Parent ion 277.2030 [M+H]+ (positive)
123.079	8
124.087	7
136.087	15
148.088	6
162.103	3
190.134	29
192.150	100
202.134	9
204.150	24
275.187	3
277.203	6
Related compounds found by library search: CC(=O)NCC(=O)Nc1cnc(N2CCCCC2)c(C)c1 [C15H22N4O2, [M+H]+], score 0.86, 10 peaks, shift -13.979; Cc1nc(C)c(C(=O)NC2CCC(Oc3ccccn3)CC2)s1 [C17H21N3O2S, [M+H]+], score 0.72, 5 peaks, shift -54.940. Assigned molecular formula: C15H24N4O. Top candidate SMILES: Cc1cc(NC(=O)CN(C)C)cnc1N1CCCCC1. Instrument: Bruker timsTOF Pro 2. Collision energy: 40 eV. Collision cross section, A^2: 173.3.
